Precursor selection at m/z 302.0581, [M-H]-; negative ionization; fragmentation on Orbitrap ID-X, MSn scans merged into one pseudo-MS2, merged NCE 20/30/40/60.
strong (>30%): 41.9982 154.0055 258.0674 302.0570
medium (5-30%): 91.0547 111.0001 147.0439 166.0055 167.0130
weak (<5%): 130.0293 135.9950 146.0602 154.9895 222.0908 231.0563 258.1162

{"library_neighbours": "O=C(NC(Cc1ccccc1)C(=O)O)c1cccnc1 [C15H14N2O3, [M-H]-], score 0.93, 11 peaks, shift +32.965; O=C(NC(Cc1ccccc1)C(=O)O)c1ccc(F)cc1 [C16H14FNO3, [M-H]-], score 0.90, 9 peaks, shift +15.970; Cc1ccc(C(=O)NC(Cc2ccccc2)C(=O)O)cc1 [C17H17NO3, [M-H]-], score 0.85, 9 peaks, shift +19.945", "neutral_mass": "303.0662", "formula": "C16H14ClNO3", "precursor_ion": "C16H13ClNO3-", "smiles": "O=C(NC(Cc1ccccc1)C(=O)O)c1ccc(Cl)cc1"}
